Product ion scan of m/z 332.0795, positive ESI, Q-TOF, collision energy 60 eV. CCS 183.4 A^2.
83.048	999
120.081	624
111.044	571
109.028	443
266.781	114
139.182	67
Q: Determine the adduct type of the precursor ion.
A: [M+H]+
Q: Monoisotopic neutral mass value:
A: 331.0726
Q: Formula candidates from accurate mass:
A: C13H17NO7S (-1.1 ppm), C12H15FN3O5P (-3.4 ppm), C15H19Cl2NO3 (-6.0 ppm), C12H10ClN9O (+7.7 ppm); 72 CHNOPSFCl formulas within 10 ppm
Q: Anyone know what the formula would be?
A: C13H17NO7S
Q: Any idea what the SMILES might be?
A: COC(=O)c1cc(S(=O)(=O)N2CCCCC2C(=O)O)oc1C
